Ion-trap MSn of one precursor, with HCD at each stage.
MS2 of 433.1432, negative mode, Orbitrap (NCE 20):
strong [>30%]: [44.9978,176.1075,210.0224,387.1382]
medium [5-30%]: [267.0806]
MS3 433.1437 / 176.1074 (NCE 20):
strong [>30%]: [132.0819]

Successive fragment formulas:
C21H25N2O6S-, minus C10H11NO5S gives C11H14NO-
adduct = [M+HCOO]-
formula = C20H24N2O4S
smiles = CC1CN(C(=O)NCc2ccc(S(C)(=O)=O)cc2)CC(c2ccccc2)O1
